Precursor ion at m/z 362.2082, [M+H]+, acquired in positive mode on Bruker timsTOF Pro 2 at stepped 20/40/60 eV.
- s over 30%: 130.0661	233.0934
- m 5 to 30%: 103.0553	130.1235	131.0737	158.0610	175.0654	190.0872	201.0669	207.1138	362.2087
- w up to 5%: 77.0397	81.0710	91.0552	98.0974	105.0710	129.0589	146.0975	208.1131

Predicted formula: C19H27N3O4. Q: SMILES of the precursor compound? C1CCC(OC)C(NC(=O)NCc2ccc(C(=O)OC)c(C3CC3)n2)C1.
